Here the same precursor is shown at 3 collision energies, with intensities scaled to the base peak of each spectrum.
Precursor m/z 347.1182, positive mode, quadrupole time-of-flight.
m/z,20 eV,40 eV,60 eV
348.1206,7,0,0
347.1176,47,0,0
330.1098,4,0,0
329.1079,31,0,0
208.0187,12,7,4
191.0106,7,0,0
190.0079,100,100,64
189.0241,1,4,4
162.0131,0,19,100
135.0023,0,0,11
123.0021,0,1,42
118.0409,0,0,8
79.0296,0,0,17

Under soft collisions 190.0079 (C8H4N3OS+) leads; under hard collisions 162.0131 (C7H4N3S+) leads.
- How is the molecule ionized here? [M+H]+
- For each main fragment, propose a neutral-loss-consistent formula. 329.1079 C16H17N4O2S+, 190.0079 C8H4N3OS+, 162.0131 C7H4N3S+, 135.0023 C6H3N2S+, 123.0021 C5H3N2S+, 79.0296 C4H3N2+
- Suggest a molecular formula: C16H18N4O3S
- Structure, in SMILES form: O=C(O)CCC1CCCCN1C(=O)c1csc(-c2ncccn2)n1
